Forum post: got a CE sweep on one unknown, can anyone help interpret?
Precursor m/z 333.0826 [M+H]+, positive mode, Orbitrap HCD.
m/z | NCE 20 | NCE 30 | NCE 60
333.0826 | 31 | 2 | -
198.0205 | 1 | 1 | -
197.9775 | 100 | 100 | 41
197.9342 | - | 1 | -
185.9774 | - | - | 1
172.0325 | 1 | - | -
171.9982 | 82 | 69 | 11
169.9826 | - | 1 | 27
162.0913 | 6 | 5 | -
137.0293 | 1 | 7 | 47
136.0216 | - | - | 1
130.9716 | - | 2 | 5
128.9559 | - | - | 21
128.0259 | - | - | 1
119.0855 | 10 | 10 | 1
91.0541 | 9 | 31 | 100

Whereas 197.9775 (C8H5ClNOS+) is the most intense fragment under gentle conditions, 91.0541 (C7H7+) prevails under harsh ones.
Question: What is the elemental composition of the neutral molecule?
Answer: C17H17ClN2OS
Question: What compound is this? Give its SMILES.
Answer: CC(CNC(=O)c1cc2sc(Cl)cc2n1C)c1ccccc1
